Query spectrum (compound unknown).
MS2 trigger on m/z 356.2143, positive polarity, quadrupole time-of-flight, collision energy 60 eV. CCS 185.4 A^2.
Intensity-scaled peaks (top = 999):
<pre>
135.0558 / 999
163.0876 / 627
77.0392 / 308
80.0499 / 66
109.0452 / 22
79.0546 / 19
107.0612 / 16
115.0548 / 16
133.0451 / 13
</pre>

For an [M+H]+ ion, the uncharged species has mass 356.2143 - 1.0073 = 355.2070 Da.
Of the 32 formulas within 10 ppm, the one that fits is C21H26FN3O (+2.9 ppm, RDBE 10).
With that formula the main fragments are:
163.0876 C9H11N2O+, loss of C12H16FN
135.0558 C7H7N2O+, loss of C14H20FN
80.0499 C5H6N+, loss of C16H21FN2O
Proposed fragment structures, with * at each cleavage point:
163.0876 *C(=O)c1cc(C2CC2)n(CC)n1
135.0558 *C(=O)c1cc(C2CC2)n(*)n1
This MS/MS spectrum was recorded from CCn1nc(C(=O)NC2(C(C)(C)c3ccc(F)cc3)CC2)cc1C1CC1, which has the formula C21H26FN3O.
